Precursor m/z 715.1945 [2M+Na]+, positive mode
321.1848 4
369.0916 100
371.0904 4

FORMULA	C14H22N2O4S2
FRAGMENTS	369.0916 C14H22N2NaO4S2+
INSTRUMENT	Bruker timsTOF Pro 2
COLLISION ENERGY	60 eV
CCS	259.3
